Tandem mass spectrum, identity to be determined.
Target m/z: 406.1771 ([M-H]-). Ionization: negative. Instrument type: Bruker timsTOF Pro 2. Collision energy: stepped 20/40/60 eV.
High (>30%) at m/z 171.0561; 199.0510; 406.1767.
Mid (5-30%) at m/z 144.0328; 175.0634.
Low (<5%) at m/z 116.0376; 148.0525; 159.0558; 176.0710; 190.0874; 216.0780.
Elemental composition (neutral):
C23H25N3O4
Molecular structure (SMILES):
COc1ccc(C2CCCN2C(=O)CCc2nc(=O)c3ccccc3[nH]2)cc1OC
